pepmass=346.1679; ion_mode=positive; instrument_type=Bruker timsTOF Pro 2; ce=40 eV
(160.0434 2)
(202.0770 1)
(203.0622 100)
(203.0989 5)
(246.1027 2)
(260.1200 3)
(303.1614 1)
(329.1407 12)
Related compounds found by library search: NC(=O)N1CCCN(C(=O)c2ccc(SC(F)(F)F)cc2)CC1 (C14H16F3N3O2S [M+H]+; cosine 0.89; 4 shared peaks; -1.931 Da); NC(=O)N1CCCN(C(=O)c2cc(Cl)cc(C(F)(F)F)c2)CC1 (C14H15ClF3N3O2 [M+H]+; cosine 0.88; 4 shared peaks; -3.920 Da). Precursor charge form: [M+H]+. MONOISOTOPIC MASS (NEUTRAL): 345.1601. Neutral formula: C17H20FN5O2. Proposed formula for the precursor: C17H21FN5O2+. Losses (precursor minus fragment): H3N (ammonia) to 329.1407. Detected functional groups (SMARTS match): amide; urea; benzene ring; pyrazole; aryl fluoride. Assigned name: 4-[1-(3-fluorophenyl)-5-methyl-1H-pyrazole-3-carbonyl]-1,4-diazepane-1-carboxamide. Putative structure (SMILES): Cc1cc(C(=O)N2CCCN(C(N)=O)CC2)nn1-c1cccc(F)c1.
